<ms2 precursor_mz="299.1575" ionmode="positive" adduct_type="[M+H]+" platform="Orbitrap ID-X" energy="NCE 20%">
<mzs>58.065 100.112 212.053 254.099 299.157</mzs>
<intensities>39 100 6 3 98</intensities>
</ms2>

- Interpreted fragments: 212.053 C13H10NS+, 100.112 C6H14N+, 58.065 C3H8N+
- m/z 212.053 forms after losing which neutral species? C5H13N
- Determine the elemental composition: C18H22N2S
- Elucidated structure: CC(CN(C)C)CN1c2ccccc2Sc2ccccc21
- Name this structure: trimeprazine
